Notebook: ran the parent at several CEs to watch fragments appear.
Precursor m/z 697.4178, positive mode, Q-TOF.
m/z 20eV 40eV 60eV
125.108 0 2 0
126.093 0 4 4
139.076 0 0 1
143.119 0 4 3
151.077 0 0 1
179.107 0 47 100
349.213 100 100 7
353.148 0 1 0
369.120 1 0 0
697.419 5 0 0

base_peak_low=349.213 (C19H29N2O4+); base_peak_high=179.107 (C11H15O2+)
adduct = [2M+H]+
fragments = 349.213 C19H29N2O4+; 179.107 C11H15O2+
formula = C19H28N2O4
smiles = COc1ccc(C(C)(C)C(=O)NC2CCC(=O)NC2(C)C)cc1OC
name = 2-(3,4-dimethoxyphenyl)-N-(2,2-dimethyl-6-oxopiperidin-3-yl)-2-methylpropanamide
